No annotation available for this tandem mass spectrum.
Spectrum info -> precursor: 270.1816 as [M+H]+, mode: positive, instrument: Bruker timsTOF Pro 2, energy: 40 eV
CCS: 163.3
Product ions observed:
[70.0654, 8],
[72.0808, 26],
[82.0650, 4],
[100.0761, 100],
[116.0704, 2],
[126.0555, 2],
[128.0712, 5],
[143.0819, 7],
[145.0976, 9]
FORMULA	C13H23N3O3
SMILES	CC1CN(C(=O)NCC2(C)CCC2)CC(C(N)=O)O1
